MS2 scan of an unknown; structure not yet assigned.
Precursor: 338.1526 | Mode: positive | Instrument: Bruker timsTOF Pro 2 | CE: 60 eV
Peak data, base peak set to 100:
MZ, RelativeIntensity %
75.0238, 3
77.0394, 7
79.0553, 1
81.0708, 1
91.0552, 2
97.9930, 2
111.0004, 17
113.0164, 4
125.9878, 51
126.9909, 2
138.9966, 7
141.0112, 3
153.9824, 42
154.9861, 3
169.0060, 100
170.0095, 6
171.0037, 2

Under [M+H]+, neutral M equals 338.1526 - 1.0073 = 337.1453 Da.
formula_candidates=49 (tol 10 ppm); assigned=C18H24ClNO3; error=+2.5 ppm; rdbe=7
Consistent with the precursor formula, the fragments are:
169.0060 C8H6ClO2+, loss of C10H19NO
153.9824 C7H3ClO2+, loss of C11H22NO
138.9966 C7H4ClO+, loss of C11H21NO2
125.9878 C6H3ClO+, loss of C12H22NO2
113.0164 C6H6Cl+, loss of C12H19NO3
111.0004 C6H4Cl+, loss of C12H21NO3
77.0394 C6H5+, loss of C12H20ClNO3; phenyl
75.0238 C6H3+, loss of C12H22ClNO3
Substructures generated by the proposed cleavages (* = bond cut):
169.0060 *C(=O)c1c(Cl)cccc1OC
153.9824 *Oc1cccc(Cl)c1C(*)=O
138.9966 *c1c(Cl)cccc1OC
125.9878 *Oc1cccc(Cl)c1*
Structure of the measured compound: 2-[1-(2-chloro-6-methoxybenzoyl)pyrrolidin-2-yl]cyclohexan-1-ol, C18H24ClNO3, COc1cccc(Cl)c1C(=O)N1CCCC1C1CCCCC1O.
